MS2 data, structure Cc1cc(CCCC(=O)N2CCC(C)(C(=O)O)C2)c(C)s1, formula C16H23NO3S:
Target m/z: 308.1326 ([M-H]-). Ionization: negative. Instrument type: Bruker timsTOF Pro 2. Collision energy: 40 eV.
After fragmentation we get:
m/z 128.0713 intensidad 100 C6H10NO2-;
m/z 137.0432 intensidad 3 C8H9S-;
m/z 153.0742 intensidad 8 C9H13S-;
m/z 196.0797 intensidad 17 C10H14NOS-;
m/z 264.1436 intensidad 7 C15H22NOS-
CCS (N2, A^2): 176.4
